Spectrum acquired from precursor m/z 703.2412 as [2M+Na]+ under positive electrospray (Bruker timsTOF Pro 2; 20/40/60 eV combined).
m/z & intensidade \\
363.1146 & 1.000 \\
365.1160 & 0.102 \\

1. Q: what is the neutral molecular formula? C16H21FN2O3S
2. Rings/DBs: 7
